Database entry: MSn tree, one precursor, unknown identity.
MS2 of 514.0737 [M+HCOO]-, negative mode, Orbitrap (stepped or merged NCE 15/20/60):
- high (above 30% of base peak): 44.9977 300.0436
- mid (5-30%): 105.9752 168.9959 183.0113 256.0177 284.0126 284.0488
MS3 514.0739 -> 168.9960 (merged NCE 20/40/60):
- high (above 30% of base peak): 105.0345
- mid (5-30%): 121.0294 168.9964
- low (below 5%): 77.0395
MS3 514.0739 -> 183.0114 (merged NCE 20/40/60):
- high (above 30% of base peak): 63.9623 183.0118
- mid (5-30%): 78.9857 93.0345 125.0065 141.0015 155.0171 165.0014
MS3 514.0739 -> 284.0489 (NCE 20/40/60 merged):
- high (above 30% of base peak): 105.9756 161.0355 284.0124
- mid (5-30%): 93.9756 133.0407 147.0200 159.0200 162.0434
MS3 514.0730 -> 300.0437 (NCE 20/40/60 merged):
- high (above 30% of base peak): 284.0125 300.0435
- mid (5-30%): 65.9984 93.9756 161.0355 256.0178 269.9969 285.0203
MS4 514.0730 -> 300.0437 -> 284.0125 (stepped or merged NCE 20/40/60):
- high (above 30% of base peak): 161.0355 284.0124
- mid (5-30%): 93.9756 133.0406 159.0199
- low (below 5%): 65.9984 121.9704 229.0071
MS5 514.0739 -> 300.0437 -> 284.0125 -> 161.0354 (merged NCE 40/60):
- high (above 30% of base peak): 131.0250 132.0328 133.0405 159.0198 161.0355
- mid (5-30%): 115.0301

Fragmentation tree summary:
C23H20N3O7S2- -(C16H15N3O4S)-> C7H5O3S-
C23H20N3O7S2- -(C15H13N3O4S)-> C8H7O3S-
C23H20N3O7S2- -(C9H10O5S)-> C14H10N3O2S-
C23H20N3O7S2- -(C9H10O4S)-> C14H10N3O3S- -(CH4)-> C13H6N3O3S- -(C5HNOS)-> C8H5N2O2-
Question: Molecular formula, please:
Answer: C22H19N3O5S2
Question: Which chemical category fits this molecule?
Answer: Organoheterocyclic compounds > Benzimidazoles
Question: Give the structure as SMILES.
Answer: COc1cc2ncn(-c3cc(OCc4ccccc4S(C)(=O)=O)c(C#N)s3)c2cc1OC
